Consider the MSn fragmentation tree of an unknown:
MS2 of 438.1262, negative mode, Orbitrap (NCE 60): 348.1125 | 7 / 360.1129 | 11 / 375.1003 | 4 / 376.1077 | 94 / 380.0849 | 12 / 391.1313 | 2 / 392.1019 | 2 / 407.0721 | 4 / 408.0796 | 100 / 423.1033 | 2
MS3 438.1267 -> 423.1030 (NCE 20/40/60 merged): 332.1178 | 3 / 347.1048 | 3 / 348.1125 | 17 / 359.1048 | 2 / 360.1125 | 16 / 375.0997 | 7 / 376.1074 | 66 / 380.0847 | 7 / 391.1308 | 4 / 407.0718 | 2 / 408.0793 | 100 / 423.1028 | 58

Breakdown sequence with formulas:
C26H20N3O2S- -(CH3)-> C25H17N3O2S-
Adduct	[M-H]-
Formula	C26H21N3O2S
Smiles	c1cc(-c2[nH]c(-c3ccc([S+](C)[O-])cc3)nc2-c2ccc3cc(OC)ccc3c2)ccn1
